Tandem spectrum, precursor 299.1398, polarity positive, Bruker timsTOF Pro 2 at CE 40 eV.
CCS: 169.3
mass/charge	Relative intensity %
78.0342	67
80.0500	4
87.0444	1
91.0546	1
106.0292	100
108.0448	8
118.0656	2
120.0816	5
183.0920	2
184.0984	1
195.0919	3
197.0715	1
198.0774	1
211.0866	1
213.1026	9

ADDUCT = [M+H]+
FORMULA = C17H18N2O3
SMILES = COC(=O)CCN(C(=O)c1cccnc1)c1ccccc1C
